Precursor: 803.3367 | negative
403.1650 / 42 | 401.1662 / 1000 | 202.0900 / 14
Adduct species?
[2M-H]-
Neutral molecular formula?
C20H26N4O3S
Instrument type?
Bruker timsTOF Pro 2
Collision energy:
20 eV
Collision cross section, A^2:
269.6
